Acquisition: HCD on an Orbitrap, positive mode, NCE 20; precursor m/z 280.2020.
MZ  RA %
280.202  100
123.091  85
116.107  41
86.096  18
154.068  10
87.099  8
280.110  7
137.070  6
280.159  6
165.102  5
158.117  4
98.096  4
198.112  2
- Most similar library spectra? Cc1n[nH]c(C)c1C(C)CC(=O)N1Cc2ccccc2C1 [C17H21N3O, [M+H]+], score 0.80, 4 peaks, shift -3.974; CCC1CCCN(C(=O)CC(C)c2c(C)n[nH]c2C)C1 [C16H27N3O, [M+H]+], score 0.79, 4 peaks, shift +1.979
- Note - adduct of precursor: [M+H]+
- Which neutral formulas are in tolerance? C15H25N3O2 (+0.2 ppm), C10H26ClN7 (+3.2 ppm), C12H26FN3O3 (-3.9 ppm); 4 CHNOPSFCl formulas within 5 ppm
- Predicted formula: C15H25N3O2
- Annotated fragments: 123.091 C7H11N2+; 116.107 C6H14NO+; 86.096 C5H12N+
- Give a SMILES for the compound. CCC1CN(C(=O)CC(C)c2c(C)n[nH]c2C)CC1O
